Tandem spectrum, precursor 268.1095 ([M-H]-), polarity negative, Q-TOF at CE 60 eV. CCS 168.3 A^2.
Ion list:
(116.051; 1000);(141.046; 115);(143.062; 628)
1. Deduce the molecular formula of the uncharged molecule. C15H15N3O2
2. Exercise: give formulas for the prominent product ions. 143.062 C9H7N2-, 141.046 C9H5N2-
3. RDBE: 10
4. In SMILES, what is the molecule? O=C(CNC(=O)C1CC1)Nc1cnc2ccccc2c1
